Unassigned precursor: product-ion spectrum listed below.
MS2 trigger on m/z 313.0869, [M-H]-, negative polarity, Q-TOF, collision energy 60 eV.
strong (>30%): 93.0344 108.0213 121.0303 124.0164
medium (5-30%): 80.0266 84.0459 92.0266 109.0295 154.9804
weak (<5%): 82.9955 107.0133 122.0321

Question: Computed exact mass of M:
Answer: 314.0936
Question: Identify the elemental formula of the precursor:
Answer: C13H17N2O5S-
Question: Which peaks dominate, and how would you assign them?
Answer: 154.9804 C6H3O3S-; 121.0303 C7H5O2-; 109.0295 C6H5O2-; 108.0213 C6H4O2-; 93.0344 C6H5O-; 92.0266 C6H4O-; 84.0459 C4H6NO-; 80.0266 C5H4O-
Question: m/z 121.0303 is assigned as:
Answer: C7H5O2-
Question: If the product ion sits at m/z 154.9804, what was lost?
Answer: C7H14N2O2
Question: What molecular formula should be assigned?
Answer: C13H18N2O5S
Question: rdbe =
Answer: 6
Question: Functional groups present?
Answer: lactam, phenol, methoxy, sulfonamide, benzene ring
Question: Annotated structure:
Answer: COc1cccc(O)c1S(=O)(=O)NCCN1CCCC1=O
